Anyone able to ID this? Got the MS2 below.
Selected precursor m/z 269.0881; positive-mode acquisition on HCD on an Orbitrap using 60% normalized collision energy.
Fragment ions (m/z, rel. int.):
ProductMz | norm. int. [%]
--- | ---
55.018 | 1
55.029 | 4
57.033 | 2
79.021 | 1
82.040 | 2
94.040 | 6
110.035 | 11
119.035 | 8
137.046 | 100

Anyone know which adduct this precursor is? [M+H]+. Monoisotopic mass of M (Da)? 268.0808. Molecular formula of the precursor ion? C10H13N4O5+. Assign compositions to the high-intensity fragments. 137.046 C5H5N4O+; 119.035 C5H3N4+. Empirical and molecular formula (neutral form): C10H12N4O5. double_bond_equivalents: 7. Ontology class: Nucleosides, nucleotides, and analogues > Purine nucleosides. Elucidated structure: O=c1nc[nH]c2c1ncn2C1OC(CO)C(O)C1O. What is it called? inosine.
